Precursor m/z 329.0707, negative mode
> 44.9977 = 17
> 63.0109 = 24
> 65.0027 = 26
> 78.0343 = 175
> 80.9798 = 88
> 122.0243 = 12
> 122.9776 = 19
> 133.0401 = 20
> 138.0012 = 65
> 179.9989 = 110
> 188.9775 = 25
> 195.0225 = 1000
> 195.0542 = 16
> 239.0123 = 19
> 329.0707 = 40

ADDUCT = [M-H]-
NEUTRAL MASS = 330.0787
CANDIDATE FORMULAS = C14H18O7S (+2.0 ppm), C15H14N4O3S (-2.1 ppm), C15H17ClF2N2S (+3.3 ppm), C14H19Cl2F3O (+4.5 ppm); 40 CHNOPSFCl formulas within 5 ppm
FORMULA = C15H14N4O3S
FRAGMENTS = 195.0225 C8H7N2O2S-, 179.9989 C7H4N2O2S-, 78.0343 C5H4N-
SMILES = n1(C)c(=O)c2cc(C(=O)NCc3cccnc3)sc2n(C)c1=O
NAME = 1,3-dimethyl-2,4-dioxo-N-(pyridin-3-ylmethyl)-1,2,3,4-tetrahydrothieno[2,3-d]pyrimidine-6-carboxamide
INSTRUMENT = Orbitrap ID-X
COLLISION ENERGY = merged NCE 20/30/60
